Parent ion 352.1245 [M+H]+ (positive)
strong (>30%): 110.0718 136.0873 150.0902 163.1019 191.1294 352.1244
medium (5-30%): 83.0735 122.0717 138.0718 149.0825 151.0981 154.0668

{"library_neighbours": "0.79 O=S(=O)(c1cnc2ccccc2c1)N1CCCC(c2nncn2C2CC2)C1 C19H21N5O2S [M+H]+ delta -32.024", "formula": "C15H18FN5O2S", "smiles": "O=S(=O)(c1cncc(F)c1)N1CCCC(c2nncn2C2CC2)C1", "instrument": "Bruker timsTOF Pro 2", "collision_energy": "40 eV", "ccs": "177.6"}
